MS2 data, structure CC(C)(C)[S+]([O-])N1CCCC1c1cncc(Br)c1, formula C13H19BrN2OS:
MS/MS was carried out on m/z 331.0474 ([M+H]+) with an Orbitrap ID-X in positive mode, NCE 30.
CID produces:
Peak: 225.002 / 100; Peak: 254.958 / 28; Peak: 274.985 / 22; Peak: 226.010 / 19; Peak: 256.974 / 15; Peak: 197.978 / 11; Peak: 273.977 / 5; Peak: 182.955 / 4
